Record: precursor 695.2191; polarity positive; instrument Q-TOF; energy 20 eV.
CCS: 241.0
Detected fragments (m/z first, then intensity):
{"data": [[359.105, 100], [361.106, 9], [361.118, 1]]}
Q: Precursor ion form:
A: [2M+Na]+
Q: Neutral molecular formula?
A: C16H20N2O4S
